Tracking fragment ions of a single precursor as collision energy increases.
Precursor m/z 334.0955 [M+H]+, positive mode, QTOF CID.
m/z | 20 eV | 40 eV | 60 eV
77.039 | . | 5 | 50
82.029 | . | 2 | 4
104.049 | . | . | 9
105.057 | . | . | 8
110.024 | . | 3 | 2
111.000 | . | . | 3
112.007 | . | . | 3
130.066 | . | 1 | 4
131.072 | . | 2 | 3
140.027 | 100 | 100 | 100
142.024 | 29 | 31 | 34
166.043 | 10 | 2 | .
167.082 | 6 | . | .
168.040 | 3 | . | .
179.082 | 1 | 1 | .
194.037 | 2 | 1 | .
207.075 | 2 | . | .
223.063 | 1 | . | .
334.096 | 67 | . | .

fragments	140.027 C7H7ClN+, 77.039 C6H5+
formula	C16H16ClN3O3
name	N-[1-(2-chlorophenyl)-2-oxopyrrolidin-3-yl]-N,3-dimethyl-1,2-oxazole-5-carboxamide
smiles	Cc1cc(C(=O)N(C)C2CCN(c3ccccc3Cl)C2=O)on1
